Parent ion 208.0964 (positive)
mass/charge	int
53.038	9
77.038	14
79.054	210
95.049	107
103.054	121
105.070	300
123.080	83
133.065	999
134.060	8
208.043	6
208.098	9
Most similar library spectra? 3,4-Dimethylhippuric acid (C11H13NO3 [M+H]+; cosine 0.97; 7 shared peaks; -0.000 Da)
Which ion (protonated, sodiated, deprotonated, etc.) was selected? [M+H]+
Monoisotopic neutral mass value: 207.0895
Formulas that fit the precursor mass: C11H13NO3 (-2.0 ppm), C6H14ClN5O (+2.1 ppm), C5H14N5O2P (+3.0 ppm); 4 CHNOPSFCl formulas within 5 ppm
Which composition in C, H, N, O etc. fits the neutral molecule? C11H13NO3
Candidate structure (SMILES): Cc1cc(C)cc(C(=O)NCC(=O)O)c1
Identity: 3,5-dimethylbenzoic acid glycine
Instrument: Orbitrap ID-X
Collision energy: stepped or merged NCE 15/20/60
